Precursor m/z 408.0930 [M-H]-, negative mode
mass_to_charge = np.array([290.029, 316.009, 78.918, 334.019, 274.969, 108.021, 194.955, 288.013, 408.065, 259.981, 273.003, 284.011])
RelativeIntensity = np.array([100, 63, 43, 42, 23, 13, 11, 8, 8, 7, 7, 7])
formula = C18H24BrN3O3
precursor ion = C18H23BrN3O3-
diagnostic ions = 78.918 = bromide
groups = amide, aniline nitrogen, carbamate, benzene ring, piperidine, pyrrolidine, aryl bromide
smiles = CC(C)(C)OC(=O)N1C2CCC(C2)C1C(=O)Nc1ccc(Br)cc1N
instrument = Orbitrap ID-X
collision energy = merged NCE 20/30/60
